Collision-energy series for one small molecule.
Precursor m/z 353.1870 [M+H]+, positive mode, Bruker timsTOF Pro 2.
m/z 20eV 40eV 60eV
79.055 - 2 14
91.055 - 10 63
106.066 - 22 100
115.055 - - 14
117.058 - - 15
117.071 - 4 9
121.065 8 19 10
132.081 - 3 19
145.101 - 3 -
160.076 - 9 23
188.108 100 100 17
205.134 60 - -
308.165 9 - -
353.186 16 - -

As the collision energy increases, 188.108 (C12H14NO+) gives way to 106.066 (C7H8N+) as the dominant ion.
Formula	C21H24N2O3
Smiles	COc1ccccc1CC(=O)NCc1cccc(NC(=O)C2CCC2)c1
Name	N-(3-{[2-(2-methoxyphenyl)acetamido]methyl}phenyl)cyclobutanecarboxamide
